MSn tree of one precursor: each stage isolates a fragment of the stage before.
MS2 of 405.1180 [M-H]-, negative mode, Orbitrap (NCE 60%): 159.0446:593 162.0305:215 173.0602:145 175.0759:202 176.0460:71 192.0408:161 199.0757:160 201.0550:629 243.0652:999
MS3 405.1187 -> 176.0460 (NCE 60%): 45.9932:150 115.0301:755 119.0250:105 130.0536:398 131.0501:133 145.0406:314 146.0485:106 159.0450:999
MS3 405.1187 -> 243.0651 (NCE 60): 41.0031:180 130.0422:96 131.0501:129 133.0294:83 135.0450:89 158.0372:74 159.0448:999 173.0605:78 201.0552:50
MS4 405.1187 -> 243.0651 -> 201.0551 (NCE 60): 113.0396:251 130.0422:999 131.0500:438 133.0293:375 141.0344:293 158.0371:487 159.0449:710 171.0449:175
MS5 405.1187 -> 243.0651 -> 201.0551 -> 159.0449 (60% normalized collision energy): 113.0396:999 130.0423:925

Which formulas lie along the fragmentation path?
C20H21O9- -(C6H10O5)-> C14H11O4- -(C2H2O)-> C12H9O3- -(C2H2O)-> C10H7O2-
{"formula": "C20H22O9", "np_class": "Shikimates and Phenylpropanoids > Stilbenoids", "smiles": "OCC1OC(Oc2cc(O)cc(C=Cc3ccc(O)c(O)c3)c2)C(O)C(O)C1O", "name": "Astringin"}
